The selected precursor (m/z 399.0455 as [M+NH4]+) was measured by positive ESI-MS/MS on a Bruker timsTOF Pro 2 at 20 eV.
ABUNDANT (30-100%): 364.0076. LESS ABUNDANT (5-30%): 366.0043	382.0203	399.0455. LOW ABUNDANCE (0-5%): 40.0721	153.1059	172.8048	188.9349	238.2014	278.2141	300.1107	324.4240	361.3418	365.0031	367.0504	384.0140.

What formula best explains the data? C13H16ClNO6S2. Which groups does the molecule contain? carboxylic acid, sulfone, sulfonamide, benzene ring, aryl chloride. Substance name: 2-chloro-4-{[(1,1-dioxo-1lambda6-thian-3-yl)methyl]sulfamoyl}benzoic acid. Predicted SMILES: c1c(S(=O)(=O)NCC2CCCS(=O)(=O)C2)ccc(C(=O)O)c1Cl.
